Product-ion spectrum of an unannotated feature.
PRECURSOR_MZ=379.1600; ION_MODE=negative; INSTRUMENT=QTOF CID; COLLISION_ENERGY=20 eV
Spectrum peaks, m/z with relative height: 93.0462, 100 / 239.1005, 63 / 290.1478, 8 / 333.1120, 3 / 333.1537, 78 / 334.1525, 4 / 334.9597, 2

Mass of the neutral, [M+HCOO]- basis: 379.1600 - 44.9982 = 334.1618 Da
Filtering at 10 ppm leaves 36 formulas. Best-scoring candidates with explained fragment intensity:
C10H23N8O3P -3.8 ppm, 99%
C17H20F2N4O +3.8 ppm, 98%
C16H22N4O4 -6.9 ppm, 99%
C20H19FN4 +7.2 ppm, 99%
Product-ion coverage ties C17H20F2N4O with C16H22N4O4; formula assigned as C17H20F2N4O (+3.8 ppm, RDBE 9).
Sub-formulas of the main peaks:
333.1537 C17H19F2N4O-, loss of formic acid from the adduct (CH2O2)
239.1005 C12H13F2N2O-, loss of C6H8N2O2
93.0462 C5H5N2-, loss of C13H16F2N2O3
With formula C17H20F2N4O, the structure that explains the spectrum is CC(NC(=O)N1CCC(c2ccc(F)c(F)c2)CC1)c1cn[nH]c1.
